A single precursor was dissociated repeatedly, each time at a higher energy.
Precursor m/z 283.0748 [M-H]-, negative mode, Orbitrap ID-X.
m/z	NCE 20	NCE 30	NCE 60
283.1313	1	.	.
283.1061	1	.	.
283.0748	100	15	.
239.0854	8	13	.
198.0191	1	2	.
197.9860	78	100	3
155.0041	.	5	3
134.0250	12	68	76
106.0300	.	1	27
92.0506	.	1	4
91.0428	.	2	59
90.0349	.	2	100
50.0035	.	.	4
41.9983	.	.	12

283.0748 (C12H15N2O4S-) rules the low-energy spectrum, and 90.0349 (C6H4N-) rules the high-energy one.
{"fragments": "239.0854 C11H15N2O2S-; 197.9860 C7H4NO4S-; 134.0250 C7H4NO2-; 106.0300 C6H4NO-; 91.0428 C6H5N-; 90.0349 C6H4N-", "formula": "C12H16N2O4S", "smiles": "O=C(O)c1ccccc1NS(=O)(=O)N1CCCCC1"}
